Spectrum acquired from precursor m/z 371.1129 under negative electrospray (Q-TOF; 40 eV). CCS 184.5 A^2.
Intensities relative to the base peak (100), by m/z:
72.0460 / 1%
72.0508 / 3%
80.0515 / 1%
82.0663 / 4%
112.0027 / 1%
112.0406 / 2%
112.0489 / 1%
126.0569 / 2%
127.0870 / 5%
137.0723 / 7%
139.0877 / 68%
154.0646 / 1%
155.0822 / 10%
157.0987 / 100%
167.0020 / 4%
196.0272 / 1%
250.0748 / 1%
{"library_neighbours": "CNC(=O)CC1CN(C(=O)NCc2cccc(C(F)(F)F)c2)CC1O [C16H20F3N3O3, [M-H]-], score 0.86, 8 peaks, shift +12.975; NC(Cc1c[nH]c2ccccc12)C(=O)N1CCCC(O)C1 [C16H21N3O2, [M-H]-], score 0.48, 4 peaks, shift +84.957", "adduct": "[M+HCOO]-", "neutral_mass": "326.1146", "formula": "C14H19ClN4O3", "smiles": "CNC(=O)CC1CN(C(=O)NCc2ccncc2Cl)CC1O"}
